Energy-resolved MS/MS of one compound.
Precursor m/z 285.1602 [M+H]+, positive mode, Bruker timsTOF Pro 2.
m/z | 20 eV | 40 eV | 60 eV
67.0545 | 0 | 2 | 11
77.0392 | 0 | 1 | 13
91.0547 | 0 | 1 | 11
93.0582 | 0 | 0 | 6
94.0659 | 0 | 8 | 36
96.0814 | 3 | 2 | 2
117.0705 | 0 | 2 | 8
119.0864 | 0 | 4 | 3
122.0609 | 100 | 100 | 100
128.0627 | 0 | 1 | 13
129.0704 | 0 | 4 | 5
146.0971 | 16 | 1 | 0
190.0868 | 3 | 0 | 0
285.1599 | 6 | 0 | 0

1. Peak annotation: 146.0971 C10H12N+; 128.0627 C10H8+; 122.0609 C7H8NO+; 94.0659 C6H8N+; 91.0547 C7H7+; 77.0392 C6H5+
2. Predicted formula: C17H20N2O2
3. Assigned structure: Cc1ccc(C(=O)N2CCc3ccccc3C2CO)n1C
